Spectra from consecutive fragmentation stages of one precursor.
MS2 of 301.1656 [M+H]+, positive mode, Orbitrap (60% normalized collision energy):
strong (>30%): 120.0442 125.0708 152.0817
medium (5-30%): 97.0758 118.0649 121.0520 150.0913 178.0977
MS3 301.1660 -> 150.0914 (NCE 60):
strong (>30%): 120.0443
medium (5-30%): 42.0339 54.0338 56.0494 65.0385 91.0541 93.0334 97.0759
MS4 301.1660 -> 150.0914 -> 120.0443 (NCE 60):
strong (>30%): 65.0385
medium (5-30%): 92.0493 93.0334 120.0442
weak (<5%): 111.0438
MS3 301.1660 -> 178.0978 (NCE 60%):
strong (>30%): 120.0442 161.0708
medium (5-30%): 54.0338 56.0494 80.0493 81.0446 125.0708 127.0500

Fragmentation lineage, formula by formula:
C16H21N4O2+ -(C7H9N3O)-> C9H12NO+ -(C2H6)-> C7H6NO+
C16H21N4O2+ -(C7H9NO)-> C9H12N3O+
Neutral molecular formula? C16H20N4O2. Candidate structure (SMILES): COc1ccccc1N1CCN(c2nccn(C)c2=O)CC1.
